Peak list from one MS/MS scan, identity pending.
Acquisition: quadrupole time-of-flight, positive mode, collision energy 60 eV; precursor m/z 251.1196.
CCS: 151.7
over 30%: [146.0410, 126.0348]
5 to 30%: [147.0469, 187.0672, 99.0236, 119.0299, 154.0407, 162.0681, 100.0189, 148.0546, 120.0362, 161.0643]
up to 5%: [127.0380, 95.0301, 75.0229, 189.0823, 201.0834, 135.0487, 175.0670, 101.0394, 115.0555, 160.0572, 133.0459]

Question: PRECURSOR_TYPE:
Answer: [M+H]+
Question: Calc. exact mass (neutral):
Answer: 250.1118
Question: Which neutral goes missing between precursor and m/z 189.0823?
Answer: C2H6O2
Question: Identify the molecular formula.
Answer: C13H15FN2O2
Question: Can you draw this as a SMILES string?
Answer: OCCN(CCO)c1ccc2ccc(F)cc2n1
